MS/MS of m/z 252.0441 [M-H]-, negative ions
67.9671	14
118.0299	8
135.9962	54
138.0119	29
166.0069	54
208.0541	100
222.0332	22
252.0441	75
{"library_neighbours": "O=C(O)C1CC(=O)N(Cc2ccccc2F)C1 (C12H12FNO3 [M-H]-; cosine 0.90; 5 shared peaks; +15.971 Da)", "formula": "C12H12ClNO3", "fragments": "222.0332 C11H9ClNO2-; 208.0541 C11H11ClNO-; 166.0069 C8H5ClNO-; 138.0119 C7H5ClN-; 135.9962 C7H3ClN-", "neutral_losses": "CH2O (formaldehyde) to 222.0332, CO2 (carbon dioxide) to 208.0541", "groups": "carboxylic acid; lactam; benzene ring; aryl chloride", "smiles": "O=C(O)C1CC(=O)N(Cc2ccc(Cl)cc2)C1", "instrument": "Orbitrap ID-X", "collision_energy": "NCE 30%"}
